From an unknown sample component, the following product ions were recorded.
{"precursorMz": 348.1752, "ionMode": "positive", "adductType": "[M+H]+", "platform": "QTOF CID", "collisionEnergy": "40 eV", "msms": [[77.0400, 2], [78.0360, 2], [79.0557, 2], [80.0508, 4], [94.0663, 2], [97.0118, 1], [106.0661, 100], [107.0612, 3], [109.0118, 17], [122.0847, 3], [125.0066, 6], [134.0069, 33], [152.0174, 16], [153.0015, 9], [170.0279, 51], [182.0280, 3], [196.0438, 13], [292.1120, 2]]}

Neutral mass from [M+H]+: 348.1752 - 1.0073 = 347.1679 Da.
10 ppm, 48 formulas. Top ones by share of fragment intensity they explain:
C15H26FN3O3S +0.1 ppm, 79%
C16H30NO3PS -1.4 ppm, 80%
C18H25N3O2S +3.4 ppm, 88%
Assigned: C18H25N3O2S; ppm error +3.4; rings + double bonds 8.
Product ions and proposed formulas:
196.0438 C9H10NO2S+, loss of C9H16N2
170.0279 C7H8NO2S+, loss of C11H18N2
153.0015 C7H5O2S+, loss of C11H21N3
152.0174 C7H6NOS+, loss of C11H20N2O
134.0069 C7H4NS+, loss of C11H22N2O2
109.0118 C6H5S+, loss of C12H21N3O2
106.0661 C7H8N+, loss of C11H18N2O2S
Fragment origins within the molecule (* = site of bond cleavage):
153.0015 *Cc1ccccc1S(*)(=O)=O
106.0661 *C(C)c1ccncc1
Structure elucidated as CC(NCc1ccccc1S(=O)(=O)NC(C)(C)C)c1ccncc1; its formula is C18H25N3O2S.
